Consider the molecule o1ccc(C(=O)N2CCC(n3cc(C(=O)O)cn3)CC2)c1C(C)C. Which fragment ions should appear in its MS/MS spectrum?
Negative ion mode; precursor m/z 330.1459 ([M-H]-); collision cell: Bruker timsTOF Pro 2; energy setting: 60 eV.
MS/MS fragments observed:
65.003; 3 (C4HO-),
67.030; 100 (C3H3N2-),
79.055; 4 (C6H7-),
80.050; 3 (C5H6N-),
92.027; 8,
93.034; 9 (C6H5O-),
93.045; 3 (C5H5N2-),
94.041; 7,
106.043; 4,
107.050; 34 (C7H7O-),
109.066; 17 (C7H9O-),
128.052; 2 (C9H6N-),
134.061; 4 (C8H8NO-),
135.046; 2 (C8H7O2-),
144.043; 2,
145.051; 3,
146.062; 3 (C9H8NO-),
152.072; 2 (C8H10NO2-),
162.057; 3 (C9H8NO2-),
174.054; 5
CCS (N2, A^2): 196.7
